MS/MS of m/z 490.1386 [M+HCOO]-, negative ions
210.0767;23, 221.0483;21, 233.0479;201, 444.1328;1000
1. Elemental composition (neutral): C22H24ClN3O5
2. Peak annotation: 444.1328 C22H23ClN3O5-, 233.0479 C12H10ClN2O-
3. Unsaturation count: 12
4. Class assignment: Piperidines
5. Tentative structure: COc1cc(C(=O)N2CCC3(CC2)NC(=O)c2ccc(Cl)cc2N3)cc(OC)c1OC
6. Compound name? 7'-CHLORO-1-(3,4,5-TRIMETHOXYBENZOYL)-3',4'-DIHYDRO-1'H-SPIRO[PIPERIDINE-4,2'-QUINAZOLIN]-4'-ONE
7. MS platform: Orbitrap ID-X
8. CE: 15% (normalized)
